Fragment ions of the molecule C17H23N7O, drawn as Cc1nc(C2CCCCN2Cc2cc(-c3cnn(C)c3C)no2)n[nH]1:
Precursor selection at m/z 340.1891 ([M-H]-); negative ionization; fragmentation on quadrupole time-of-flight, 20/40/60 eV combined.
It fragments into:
82.041:0.029
95.049:0.043
96.057:0.051
108.057:0.097
121.064:0.097
122.072:0.176
134.072:0.053
148.088:0.076
160.052:0.047
163.099:0.049
164.083:0.034
165.115:0.808
177.115:0.423
201.115:0.038
219.125:0.575
340.190:1.000
